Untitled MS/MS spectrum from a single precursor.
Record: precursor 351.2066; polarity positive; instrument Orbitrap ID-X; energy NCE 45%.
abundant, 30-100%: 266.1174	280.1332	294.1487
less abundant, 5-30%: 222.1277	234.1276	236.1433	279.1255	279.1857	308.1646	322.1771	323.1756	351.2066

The [M+H]+ assignment implies a neutral mass of 351.2066 - 1.0073 = 350.1993 Da.
Within 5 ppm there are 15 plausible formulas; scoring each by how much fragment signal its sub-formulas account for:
C22H26N2O2 -0.3 ppm, 96%
C13H28FN6O2P -0.6 ppm, 93%
C12H24F2N8O2 +0.8 ppm, 96%
Candidate C22H26N2O2 preferred (-0.3 ppm, RDBE 11); candidates such as C12H24F2N8O2 achieve the same coverage only with more heteroatom kinds.
Annotated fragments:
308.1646 C20H22NO2+, loss of C2H5N
294.1487 C19H20NO2+, loss of C3H7N
280.1332 C18H18NO2+, loss of C4H9N
266.1174 C17H16NO2+, loss of C5H11N
236.1433 C17H18N+, loss of C5H9NO2
Biosynthetic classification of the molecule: Alkaloids / Tryptophan alkaloids / Aspidosperma type
Known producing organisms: Catharanthus roseus
The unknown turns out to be vinpocetine; its formula is C22H26N2O2 and its SMILES is CCOC(=O)C1=CC2(CC)CCCN3CCc4c(n1c1ccccc41)C32.
